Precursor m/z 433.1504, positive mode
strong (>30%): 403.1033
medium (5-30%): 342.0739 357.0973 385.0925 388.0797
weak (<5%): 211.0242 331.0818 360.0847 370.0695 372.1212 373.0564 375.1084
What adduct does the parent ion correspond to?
[M+H]+
Candidate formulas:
C19H24F3N2O4P (+1.3 ppm), C22H24O9 (+2.5 ppm), C10H24F4N6O6S (+4.0 ppm); 111 CHNOPSFCl formulas within 5 ppm
What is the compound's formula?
C22H24O9
Name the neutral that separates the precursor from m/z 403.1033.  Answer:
C2H6
Predicted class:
Phenylpropanoids and polyketides > Flavonoids > O-methylated flavonoids
Propose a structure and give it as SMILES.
COc1cc(-c2oc3c(OC)c(OC)cc(OC)c3c(=O)c2OC)cc(OC)c1OC
Substance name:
Hibiscetin heptamethyl ether
Which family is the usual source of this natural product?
Rutaceae
Which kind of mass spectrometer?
Orbitrap ID-X
Collision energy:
45% (normalized)
